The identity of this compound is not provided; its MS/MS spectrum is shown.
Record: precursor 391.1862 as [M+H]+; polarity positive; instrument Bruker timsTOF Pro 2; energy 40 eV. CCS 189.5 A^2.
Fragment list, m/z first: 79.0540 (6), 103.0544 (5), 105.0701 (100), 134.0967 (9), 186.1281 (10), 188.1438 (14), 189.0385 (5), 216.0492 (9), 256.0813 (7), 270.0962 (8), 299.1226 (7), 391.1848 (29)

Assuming [M+H]+, subtracting the adduct gives 391.1862 - 1.0073 = 390.1789 Da for the neutral.
Of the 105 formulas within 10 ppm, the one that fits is C19H21F3N6 (+2.4 ppm, RDBE 11).
Which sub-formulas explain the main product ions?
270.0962 C11H11F3N5+, loss of C8H11N
256.0813 C10H9F3N5+, loss of C9H13N
216.0492 C7H5F3N5+, loss of C12H17N
188.1438 C13H18N+, loss of C6H4F3N5
186.1281 C13H16N+, loss of C6H6F3N5
134.0967 C9H12N+, loss of C10H10F3N5
105.0701 C8H9+, loss of C11H13F3N6
Product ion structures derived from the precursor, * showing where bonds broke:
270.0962 *CCC(C*)CNc1nc(C(F)(F)F)nc2[nH]cnc12
216.0492 *CNc1nc(C(F)(F)F)nc2[nH]cnc12
188.1438 *CC1CCN(CCc2ccccc2)C1
186.1281 *CC1CCN(CCc2ccccc2)C1
The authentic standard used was N-{[1-(2-phenylethyl)pyrrolidin-3-yl]methyl}-2-(trifluoromethyl)-9H-purin-6-amine, C19H21F3N6, SMILES FC(F)(F)c1nc(NCC2CCN(CCc3ccccc3)C2)c2nc[nH]c2n1.
Note: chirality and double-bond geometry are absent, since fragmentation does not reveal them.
